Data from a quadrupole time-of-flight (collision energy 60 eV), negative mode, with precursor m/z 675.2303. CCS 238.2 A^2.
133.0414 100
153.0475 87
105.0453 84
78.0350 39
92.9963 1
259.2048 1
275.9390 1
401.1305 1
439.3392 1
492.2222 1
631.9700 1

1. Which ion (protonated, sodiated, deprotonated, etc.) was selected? [2M-H]-
2. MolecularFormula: C15H16F2N4O3
3. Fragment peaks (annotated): 153.0475 C7H6FN2O-, 105.0453 C6H5N2-, 78.0350 C5H4N-
4. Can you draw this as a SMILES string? Cc1noc(C2CC2)c1NC(=O)Nc1cccnc1OCC(F)F
